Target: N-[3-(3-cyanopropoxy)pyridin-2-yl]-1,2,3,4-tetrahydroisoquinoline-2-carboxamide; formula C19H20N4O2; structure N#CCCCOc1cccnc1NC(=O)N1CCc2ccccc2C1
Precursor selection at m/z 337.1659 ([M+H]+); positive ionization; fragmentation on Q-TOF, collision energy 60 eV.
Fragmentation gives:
BEGIN PEAKS
#1 91.055=15
#2 94.029=52
#3 105.071=24
#4 115.055=74
#5 116.052=24
#6 117.069=34
#7 119.073=10
#8 134.097=16
#9 137.035=50
#10 140.050=15
#11 142.066=100
#12 160.076=9
END PEAKS
CCS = 181.7
